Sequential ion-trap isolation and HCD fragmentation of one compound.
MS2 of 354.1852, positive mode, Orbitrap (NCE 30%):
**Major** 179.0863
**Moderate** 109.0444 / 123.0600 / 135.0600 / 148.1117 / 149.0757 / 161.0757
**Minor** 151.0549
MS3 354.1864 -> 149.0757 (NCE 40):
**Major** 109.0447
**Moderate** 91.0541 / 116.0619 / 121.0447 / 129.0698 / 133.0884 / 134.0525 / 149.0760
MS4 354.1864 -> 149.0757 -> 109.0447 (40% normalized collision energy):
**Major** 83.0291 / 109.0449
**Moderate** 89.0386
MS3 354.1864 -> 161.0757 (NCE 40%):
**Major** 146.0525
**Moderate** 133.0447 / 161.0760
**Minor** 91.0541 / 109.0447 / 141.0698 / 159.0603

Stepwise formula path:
C22H25FNO2+ -(C12H15NO2)-> C10H10F+ -(C3H4)-> C7H6F+
C22H25FNO2+ -(C11H15NO2)-> C11H10F+
adduct: [M+H-H2O]+
formula: C22H26FNO3
smiles: Cc1cc(C)cc(C(O)CNC(=O)C2(c3ccc(F)cc3)CCOCC2)c1
